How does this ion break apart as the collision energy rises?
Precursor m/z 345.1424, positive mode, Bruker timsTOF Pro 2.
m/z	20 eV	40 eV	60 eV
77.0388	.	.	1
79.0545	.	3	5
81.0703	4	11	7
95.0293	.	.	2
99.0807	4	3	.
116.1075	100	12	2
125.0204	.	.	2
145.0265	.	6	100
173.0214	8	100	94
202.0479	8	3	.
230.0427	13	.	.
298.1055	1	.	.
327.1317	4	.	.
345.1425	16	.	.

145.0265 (C7H4F3+) becomes the base peak at high energy, while 116.1075 (C6H14NO+) holds that role at low energy.
Q: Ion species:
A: [M+H]+
Q: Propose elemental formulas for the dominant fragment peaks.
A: 230.0427 C10H7F3NO2+; 173.0214 C8H4F3O+; 145.0265 C7H4F3+; 116.1075 C6H14NO+; 81.0703 C6H9+
Q: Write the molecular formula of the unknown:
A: C16H19F3N2O3
Q: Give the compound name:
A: N-[2-(oxolan-2-yl)ethyl]-2-{[4-(trifluoromethyl)phenyl]formamido}acetamide
Q: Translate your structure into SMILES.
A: O=C(NCC(=O)NCCC1CCCO1)c1ccc(C(F)(F)F)cc1
